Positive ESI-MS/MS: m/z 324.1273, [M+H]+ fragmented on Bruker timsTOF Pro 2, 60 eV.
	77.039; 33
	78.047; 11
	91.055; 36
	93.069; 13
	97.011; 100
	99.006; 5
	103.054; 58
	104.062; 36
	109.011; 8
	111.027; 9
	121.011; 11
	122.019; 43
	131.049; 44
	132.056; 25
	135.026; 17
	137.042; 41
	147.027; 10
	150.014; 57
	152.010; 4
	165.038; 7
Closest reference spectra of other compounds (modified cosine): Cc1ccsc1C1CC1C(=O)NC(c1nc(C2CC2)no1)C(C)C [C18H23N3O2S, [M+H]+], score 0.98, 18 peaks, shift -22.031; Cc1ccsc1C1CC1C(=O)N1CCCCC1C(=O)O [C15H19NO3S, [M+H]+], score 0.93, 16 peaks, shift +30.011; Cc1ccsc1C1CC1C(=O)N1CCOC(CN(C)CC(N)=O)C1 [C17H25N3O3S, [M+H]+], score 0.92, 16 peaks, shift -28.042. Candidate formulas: C11H16F3N5O3 (-1.5 ppm), C16H21NO4S (+2.8 ppm), C10H21ClF3N3O3 (-7.2 ppm); 43 CHNOPSFCl formulas within 10 ppm. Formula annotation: C16H21NO4S. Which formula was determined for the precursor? C16H22NO4S+. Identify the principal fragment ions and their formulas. 150.014 C8H6OS+; 147.027 C9H7S+; 137.042 C8H9S+; 135.026 C8H7S+; 122.019 C7H6S+; 121.011 C7H5S+; 111.027 C6H7S+; 97.011 C5H5S+. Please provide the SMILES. Cc1ccsc1C1CC1C(=O)N(CC(=O)O)C1CCOCC1.
